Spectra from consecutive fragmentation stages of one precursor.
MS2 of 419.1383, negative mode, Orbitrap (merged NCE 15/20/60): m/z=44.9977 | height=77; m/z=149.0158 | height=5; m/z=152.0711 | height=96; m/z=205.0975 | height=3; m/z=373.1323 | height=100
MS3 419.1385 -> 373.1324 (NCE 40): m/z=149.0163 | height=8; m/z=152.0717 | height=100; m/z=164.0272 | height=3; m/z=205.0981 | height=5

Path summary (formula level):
C21H24ClN2O5- -(CH2O2)-> C20H22ClN2O3-
1. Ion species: [M+HCOO]-
2. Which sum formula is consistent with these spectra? C20H23ClN2O3
3. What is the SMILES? C1(=O)C2CCCCC2C(=O)N1C(C)C(=O)NC1CCc2cc(Cl)ccc21
